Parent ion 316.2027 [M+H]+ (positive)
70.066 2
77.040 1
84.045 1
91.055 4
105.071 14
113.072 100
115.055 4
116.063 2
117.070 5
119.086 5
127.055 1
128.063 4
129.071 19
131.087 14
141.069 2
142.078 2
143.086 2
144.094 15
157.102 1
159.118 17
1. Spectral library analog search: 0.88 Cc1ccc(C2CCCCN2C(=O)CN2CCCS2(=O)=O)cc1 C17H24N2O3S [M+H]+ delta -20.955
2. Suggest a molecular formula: C18H25N3O2
3. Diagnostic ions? 91.055 = benzyl/tropylium
4. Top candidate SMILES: c1c(C)ccc2c1CN(C(=O)CN1CCCNC1=O)C(C)(C)C2
5. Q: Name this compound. 1-[2-oxo-2-(3,3,7-trimethyl-1,2,3,4-tetrahydroisoquinolin-2-yl)ethyl]-1,3-diazinan-2-one
6. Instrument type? Bruker timsTOF Pro 2
7. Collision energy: 60 eV
8. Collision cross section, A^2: 269.3
